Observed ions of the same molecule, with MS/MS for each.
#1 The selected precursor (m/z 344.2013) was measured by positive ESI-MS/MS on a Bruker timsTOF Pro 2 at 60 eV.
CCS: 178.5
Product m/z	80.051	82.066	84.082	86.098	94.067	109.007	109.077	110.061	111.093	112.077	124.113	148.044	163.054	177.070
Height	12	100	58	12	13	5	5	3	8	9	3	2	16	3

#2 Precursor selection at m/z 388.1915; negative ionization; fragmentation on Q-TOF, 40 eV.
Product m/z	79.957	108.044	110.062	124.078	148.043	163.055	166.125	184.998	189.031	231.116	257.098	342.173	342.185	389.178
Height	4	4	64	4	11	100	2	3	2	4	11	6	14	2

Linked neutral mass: 343.1940 from 344.2013 as [M+H]+, 343.1933 from 388.1915 as [M+HCOO]-
1. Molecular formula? C16H29N3O3S
2. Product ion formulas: from the [M+HCOO]- precursor, 342.185 C16H28N3O3S-, 257.098 C11H17N2O3S-, 163.055 C5H11N2O2S-, 148.043 C5H10NO2S-, 110.062 C6H8NO-
3. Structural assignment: C=CCC(C)NC(=O)C1CCN(S(=O)(=O)N2CCCCC2)CC1
